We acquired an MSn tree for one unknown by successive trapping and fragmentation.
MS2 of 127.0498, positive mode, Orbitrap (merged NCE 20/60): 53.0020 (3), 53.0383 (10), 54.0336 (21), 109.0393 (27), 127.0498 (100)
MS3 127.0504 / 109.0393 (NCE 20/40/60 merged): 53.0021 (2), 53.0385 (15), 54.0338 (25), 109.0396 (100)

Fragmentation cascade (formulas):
C5H7N2O2+, minus H2O gives C5H5N2O+
ADDUCT: [M+H]+
FORMULA: C5H6N2O2
SMILES: Cc1cc(C(=O)O)n[nH]1
NAME: 5-Methyl-1H-pyrazole-3-carboxylic acid
